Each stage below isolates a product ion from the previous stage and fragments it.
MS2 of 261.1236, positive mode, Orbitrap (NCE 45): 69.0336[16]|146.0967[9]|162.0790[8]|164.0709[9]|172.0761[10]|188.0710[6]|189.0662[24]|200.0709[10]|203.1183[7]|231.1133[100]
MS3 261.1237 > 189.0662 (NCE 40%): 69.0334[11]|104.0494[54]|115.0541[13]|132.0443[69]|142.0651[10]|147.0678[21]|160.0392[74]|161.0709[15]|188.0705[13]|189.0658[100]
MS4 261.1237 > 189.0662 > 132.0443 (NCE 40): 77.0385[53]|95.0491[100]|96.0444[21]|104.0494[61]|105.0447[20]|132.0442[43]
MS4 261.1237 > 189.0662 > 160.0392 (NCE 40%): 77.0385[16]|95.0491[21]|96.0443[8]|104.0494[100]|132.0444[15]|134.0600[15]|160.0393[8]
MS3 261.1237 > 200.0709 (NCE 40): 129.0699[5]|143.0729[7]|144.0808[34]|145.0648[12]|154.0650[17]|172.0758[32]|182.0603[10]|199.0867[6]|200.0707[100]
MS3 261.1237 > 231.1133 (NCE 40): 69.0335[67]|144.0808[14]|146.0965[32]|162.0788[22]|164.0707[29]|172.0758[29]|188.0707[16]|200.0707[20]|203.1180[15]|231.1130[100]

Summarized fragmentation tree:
C14H17N2O3+ -(C4H8O)-> C10H9N2O2+ -(C2H3NO)-> C8H6NO+
C14H17N2O3+ -(C4H8O)-> C10H9N2O2+ -(CH3N)-> C9H6NO2+
C14H17N2O3+ -(C2H7NO)-> C12H10NO2+
C14H17N2O3+ -(CH2O)-> C13H15N2O2+
ADDUCT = [M+H]+
FORMULA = C14H16N2O3
SMILES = CN1Cc2c(NC(=O)C3(C)COC3)cccc2C1=O
